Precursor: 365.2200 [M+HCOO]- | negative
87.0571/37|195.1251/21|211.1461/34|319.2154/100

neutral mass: 320.2212
candidate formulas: C10H28N10S (-0.4 ppm), C17H28N4O2 (+1.8 ppm), C15H27F3N4 (+9.4 ppm); 12 CHNOPSFCl formulas within 10 ppm
formula: C17H28N4O2
precursor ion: C18H29N4O4-
groups: amide; imidazole
smiles: CC(NC(=O)CC1CCCCC1)C(=O)NCCc1nccn1C
instrument: Bruker timsTOF Pro 2
collision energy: 20/40/60 eV combined
ccs: 191.3
